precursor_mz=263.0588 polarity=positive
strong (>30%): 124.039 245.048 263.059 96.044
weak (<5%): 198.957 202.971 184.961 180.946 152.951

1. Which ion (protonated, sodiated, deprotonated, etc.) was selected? [M+H]+
2. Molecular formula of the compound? C13H11ClN2O2
3. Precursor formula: C13H12ClN2O2+
4. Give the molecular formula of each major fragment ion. 245.048 C13H10ClN2O+
5. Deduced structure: COc1cc(NC(=O)c2ccccn2)ccc1Cl
6. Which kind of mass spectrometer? Orbitrap ID-X
7. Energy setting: NCE 20%
